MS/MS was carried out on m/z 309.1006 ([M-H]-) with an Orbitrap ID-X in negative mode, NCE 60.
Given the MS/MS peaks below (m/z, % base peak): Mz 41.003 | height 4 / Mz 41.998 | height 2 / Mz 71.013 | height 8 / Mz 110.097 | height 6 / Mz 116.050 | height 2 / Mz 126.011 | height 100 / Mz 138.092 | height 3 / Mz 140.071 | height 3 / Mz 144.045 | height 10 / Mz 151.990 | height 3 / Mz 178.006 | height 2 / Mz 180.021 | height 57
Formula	C15H19ClN2O3
Smiles	O=C(CC(NC1CCCC1)C(=O)O)Nc1cccc(Cl)c1
Name	4-(3-chloroanilino)-2-(cyclopentylamino)-4-oxobutanoic acid
